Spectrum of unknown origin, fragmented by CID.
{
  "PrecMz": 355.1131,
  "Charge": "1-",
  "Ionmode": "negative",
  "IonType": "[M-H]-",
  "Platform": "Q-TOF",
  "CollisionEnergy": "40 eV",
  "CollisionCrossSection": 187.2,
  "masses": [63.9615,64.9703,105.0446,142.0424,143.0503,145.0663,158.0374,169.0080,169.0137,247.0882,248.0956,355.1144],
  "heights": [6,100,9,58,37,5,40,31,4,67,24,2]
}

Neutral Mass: 356.1195
Precursor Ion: C19H19N2O3S-
Formula: C19H20N2O3S
Rdbe: 11
Smiles: CCCOc1ccc(S(=O)(=O)NCc2cccnc2)c2ccccc12
